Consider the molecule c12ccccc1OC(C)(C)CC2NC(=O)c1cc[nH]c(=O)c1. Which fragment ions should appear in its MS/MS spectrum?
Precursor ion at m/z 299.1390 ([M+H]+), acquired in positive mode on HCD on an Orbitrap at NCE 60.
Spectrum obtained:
139.0507:999[C6H7N2O2+] 121.0400:158[C6H5N2O+] 78.0340:111[C5H4N+] 66.0339:85[C4H4N+] 91.0544:68[C7H7+] 107.0495:59[C7H7O+] 96.0447:52[C5H6NO+] 93.0450:48[C5H5N2+] 161.0968:44[C11H13O+] 119.0496:41[C8H7O+] 146.0732:30[C10H10O+] 133.0653:29[C9H9O+] 44.0132:29[CH2NO+] 105.0702:25[C8H9+]
